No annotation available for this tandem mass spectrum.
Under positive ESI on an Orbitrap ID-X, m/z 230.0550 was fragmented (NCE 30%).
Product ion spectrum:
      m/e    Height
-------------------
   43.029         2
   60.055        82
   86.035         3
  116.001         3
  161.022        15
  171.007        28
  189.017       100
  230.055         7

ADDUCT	[M+H]+
NEUTRAL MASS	229.0479
PRECURSOR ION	C6H9ClN7O+
FRAGMENTS	171.007 C5H4ClN4O+; 60.055 CH6N3+
FORMULA	C6H8ClN7O
RDBE	6
CLASS	Pyrazines
GROUPS	guanidine, aryl chloride
NAME	Amiloride
SMILES	NC(N)=NC(=O)c1nc(Cl)c(N)nc1N
